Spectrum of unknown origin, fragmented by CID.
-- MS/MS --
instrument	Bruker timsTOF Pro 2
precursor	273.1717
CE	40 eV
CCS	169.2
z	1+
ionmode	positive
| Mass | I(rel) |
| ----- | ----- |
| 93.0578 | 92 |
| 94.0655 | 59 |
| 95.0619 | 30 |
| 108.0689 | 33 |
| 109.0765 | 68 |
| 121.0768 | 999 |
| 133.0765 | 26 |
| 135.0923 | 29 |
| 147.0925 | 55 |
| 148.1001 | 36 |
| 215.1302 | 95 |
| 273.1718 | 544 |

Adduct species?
[M+H]+
Monoisotopic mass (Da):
272.1637
Formula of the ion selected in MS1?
C15H21N4O+
Q: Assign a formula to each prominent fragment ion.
215.1302 C12H15N4+; 121.0768 C7H9N2+; 93.0578 C6H7N+
Annotation, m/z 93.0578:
C6H7N+
What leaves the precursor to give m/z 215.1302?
C3H6O
Which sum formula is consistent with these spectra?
C15H20N4O
Hydrogen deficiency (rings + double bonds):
8
Identify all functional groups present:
alcohol, aniline nitrogen, pyridine, pyrrolidine, pyrazole
Give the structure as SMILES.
Cc1cc(N2CC(CO)C(c3cnn(C)c3)C2)ccn1
